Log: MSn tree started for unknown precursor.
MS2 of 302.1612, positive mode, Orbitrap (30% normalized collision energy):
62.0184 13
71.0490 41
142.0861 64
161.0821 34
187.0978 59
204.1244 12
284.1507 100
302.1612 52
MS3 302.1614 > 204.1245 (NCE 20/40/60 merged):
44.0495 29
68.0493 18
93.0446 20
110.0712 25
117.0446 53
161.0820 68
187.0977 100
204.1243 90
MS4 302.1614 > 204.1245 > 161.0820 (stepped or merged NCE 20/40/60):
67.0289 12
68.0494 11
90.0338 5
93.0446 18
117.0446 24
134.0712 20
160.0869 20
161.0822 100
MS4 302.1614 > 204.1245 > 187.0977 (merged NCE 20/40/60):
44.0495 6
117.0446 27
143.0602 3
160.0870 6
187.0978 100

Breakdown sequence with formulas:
C15H20N5O2+ -(C5H6O2)-> C10H14N5+ -(C2H5N)-> C8H9N4+
C15H20N5O2+ -(C5H6O2)-> C10H14N5+ -(H3N)-> C10H11N4+
Q: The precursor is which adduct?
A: [M+H]+
Q: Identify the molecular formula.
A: C15H19N5O2
Q: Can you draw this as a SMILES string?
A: O=C(NCCNc1cc(-n2cccc2)ncn1)C1CCCO1
